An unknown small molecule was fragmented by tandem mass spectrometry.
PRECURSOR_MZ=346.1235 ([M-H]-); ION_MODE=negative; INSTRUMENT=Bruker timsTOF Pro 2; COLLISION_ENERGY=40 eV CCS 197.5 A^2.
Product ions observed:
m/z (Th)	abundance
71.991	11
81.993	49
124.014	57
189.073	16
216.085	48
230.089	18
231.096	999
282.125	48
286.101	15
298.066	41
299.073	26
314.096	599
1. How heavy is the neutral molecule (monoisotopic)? 347.1304
2. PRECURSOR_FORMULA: C17H20N3O3S-
3. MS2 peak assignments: 314.096 C16H16N3O2S-, 231.096 C13H15N2S-, 81.993 C3NO2-
4. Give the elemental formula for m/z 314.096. C16H16N3O2S-
5. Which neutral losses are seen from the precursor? CH4O (methanol) to 314.096
6. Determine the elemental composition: C17H21N3O3S
7. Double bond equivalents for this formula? 9
8. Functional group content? amide, methoxy, carbamate, benzene ring, thiazole
9. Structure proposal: COC(=O)NCC(=O)Nc1nc(-c2ccc(C(C)(C)C)cc2)cs1
